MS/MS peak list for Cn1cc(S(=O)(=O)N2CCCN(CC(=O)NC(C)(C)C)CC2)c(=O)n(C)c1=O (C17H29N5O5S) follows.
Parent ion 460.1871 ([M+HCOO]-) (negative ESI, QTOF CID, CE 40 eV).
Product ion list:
strong (>30%): 302.1545 212.1752 [C11H22N3O-] 155.1203 [C8H15N2O-]
medium (5-30%): 416.1947 [C17H30N5O5S-] 218.0217
